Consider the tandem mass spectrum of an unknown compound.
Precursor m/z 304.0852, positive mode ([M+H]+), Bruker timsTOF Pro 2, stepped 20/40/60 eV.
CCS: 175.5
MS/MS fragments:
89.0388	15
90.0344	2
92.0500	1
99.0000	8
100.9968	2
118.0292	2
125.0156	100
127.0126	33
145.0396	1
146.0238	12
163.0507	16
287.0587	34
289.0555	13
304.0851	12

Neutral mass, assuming [M+H]+: 304.0852 - 1.0073 = 303.0779 Da.
Formula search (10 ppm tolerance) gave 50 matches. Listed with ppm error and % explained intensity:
C10H11F2N5O4 0.0 ppm, 94%
C15H14ClN3O2 +1.5 ppm, 94%
C14H14N3O3P +2.1 ppm, 94%
No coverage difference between C15H14ClN3O2 and C10H11F2N5O4 was observed; formula = C15H14ClN3O2 (+1.5 ppm, RDBE 10).
Fragment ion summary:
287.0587 C15H12ClN2O2+, loss of ammonia (H3N)
163.0507 C8H7N2O2+, loss of C7H8ClN
146.0238 C8H4NO2+, loss of C7H11ClN2
125.0156 C7H6Cl+, loss of C8H9N3O2; chlorobenzyl
89.0388 C7H5+, loss of C8H10ClN3O2
Correct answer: c1ccc(Cl)cc1CNC(=O)c1cccc(NC(N)=O)c1 with formula C15H14ClN3O2
